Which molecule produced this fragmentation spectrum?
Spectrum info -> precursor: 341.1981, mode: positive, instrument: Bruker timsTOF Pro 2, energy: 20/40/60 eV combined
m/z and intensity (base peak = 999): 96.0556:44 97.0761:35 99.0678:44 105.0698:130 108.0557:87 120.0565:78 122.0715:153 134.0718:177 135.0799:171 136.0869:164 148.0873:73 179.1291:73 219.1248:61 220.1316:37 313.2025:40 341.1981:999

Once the [M+H]+ adduct is accounted for, M = 341.1981 - 1.0073 = 340.1908 Da.
37 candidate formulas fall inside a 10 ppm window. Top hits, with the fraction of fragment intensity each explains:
C16H25FN4O3 -0.7 ppm, 100%
C19H24N4O2 +2.6 ppm, 100%
C12H21FN10O +7.2 ppm, 100%
Parsimony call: C19H24N4O2 (+2.6 ppm, RDBE 10) beats C16H25FN4O3, which covers the fragments equally but needs more heteroatom kinds.
Fragment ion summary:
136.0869 C7H10N3+, loss of C12H15NO2
135.0799 C9H11O+, loss of C10H14N4O
134.0718 C7H8N3+, loss of C12H17NO2
122.0715 C6H8N3+, loss of C13H17NO2
105.0698 C8H9+, loss of C11H16N4O2
Fragmentation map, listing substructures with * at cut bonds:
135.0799 *COc1cccc(C)c1C
105.0698 *c1cccc(C)c1C
Correct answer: Cc1cccc(OCC(=O)N2CCCN(c3cccnn3)CC2)c1C with formula C19H24N4O2
